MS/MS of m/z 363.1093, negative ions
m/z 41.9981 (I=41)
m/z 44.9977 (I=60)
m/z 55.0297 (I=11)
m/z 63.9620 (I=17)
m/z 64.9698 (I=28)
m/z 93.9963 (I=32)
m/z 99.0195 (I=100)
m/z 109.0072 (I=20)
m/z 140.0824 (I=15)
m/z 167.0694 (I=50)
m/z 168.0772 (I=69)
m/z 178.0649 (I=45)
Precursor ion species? [M+HCOO]-. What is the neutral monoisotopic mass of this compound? 318.1110. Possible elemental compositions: C10H18N6O4S (+0.2 ppm), C11H14N10S (-4.0 ppm), C9H22N2O8S (+4.4 ppm), C11H19FN6S2 (+4.5 ppm); 32 CHNOPSFCl formulas within 5 ppm. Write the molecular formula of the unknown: C10H18N6O4S. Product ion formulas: 178.0649 C5H12N3O2S-, 168.0772 C7H10N3O2-, 93.9963 CH4NO2S-, 64.9698 HO2S-, 41.9981 CNO-. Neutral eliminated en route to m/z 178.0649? C6H7N3O4. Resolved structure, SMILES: CNS(=O)(=O)N1CCN(C(=O)Cn2ncn(C)c2=O)CC1. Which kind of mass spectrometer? Orbitrap ID-X. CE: NCE 60%.
